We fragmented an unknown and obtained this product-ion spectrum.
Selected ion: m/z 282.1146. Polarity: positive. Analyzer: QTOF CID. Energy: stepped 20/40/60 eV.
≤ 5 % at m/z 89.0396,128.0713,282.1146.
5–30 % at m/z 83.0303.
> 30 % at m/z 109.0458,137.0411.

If [M+H]+ is correct, the neutral compound is 282.1146 - 1.0073 = 281.1073 Da.
25 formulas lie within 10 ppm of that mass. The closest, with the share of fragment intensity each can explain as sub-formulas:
C11H17F2NO5 -0.6 ppm, 100%
C14H16FNO4 +3.5 ppm, 100%
C7H13F2N7O3 +9.0 ppm, 100%
C9H14F3N5O2 -9.4 ppm, 100%
Tie-break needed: C14H16FNO4 = C11H17F2NO5 on fragment coverage. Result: C14H16FNO4 (+3.5 ppm, RDBE 7).
Identify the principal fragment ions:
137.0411 C8H6FO+, loss of C6H11NO3
109.0458 C7H6F+, loss of C7H11NO4; fluorobenzyl
Fragment-to-structure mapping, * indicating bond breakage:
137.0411 *C(=O)c1cc(F)ccc1C
109.0458 *c1cc(F)ccc1C
The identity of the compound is C1C(CC(=O)O)OCCN1C(=O)c1cc(F)ccc1C, formula C14H16FNO4.
